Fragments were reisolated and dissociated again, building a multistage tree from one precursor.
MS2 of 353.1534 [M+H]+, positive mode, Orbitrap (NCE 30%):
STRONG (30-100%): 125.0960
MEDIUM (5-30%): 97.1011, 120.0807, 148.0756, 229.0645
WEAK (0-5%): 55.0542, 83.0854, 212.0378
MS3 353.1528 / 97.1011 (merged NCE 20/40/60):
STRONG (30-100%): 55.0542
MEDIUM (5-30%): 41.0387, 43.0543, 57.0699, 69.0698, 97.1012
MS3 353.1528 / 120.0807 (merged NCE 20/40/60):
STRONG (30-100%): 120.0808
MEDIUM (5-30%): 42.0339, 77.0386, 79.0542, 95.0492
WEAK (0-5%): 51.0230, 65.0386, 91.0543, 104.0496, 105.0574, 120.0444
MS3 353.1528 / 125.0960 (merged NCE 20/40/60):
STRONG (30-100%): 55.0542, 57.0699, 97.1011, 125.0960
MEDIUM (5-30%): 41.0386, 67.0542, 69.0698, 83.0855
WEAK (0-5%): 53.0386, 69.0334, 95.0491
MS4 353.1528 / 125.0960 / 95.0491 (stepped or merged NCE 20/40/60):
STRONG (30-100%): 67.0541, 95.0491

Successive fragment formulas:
C17H25N2O4S+, minus C10H12N2O4S gives C7H13+
C17H25N2O4S+, minus C9H15NO4S gives C8H10N+
C17H25N2O4S+, minus C9H12N2O3S gives C8H13O+, minus C2H6 gives C6H7O+
Formula: C17H24N2O4S
Smiles: CN(C)C(=O)c1ccc(S(=O)(=O)NC(=O)C2C(C)(C)C2(C)C)cc1
